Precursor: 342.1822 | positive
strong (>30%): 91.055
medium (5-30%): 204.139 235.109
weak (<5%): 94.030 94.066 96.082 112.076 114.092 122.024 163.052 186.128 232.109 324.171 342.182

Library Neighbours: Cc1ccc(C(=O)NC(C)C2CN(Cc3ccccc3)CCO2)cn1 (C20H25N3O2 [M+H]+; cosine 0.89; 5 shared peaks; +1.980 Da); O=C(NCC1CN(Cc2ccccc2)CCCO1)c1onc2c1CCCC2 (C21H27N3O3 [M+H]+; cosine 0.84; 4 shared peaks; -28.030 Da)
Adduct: [M+H]+
Formula: C19H23N3O3
Diagnostic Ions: 91.055 = benzyl/tropylium
Smiles: O=C(NC1CN(Cc2ccccc2)CCC1CO)c1cccc(=O)[nH]1
Instrument: Bruker timsTOF Pro 2
Collision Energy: 40 eV
Ccs: 181.4
